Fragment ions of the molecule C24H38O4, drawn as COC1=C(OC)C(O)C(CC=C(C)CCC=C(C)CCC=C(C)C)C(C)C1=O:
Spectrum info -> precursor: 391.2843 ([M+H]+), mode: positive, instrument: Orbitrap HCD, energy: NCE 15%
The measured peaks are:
69.070 99
81.070 131
95.085 125
109.101 148
123.117 101
137.060 88
149.132 99
165.091 91
169.086 999
181.086 788
373.274 89
391.284 81
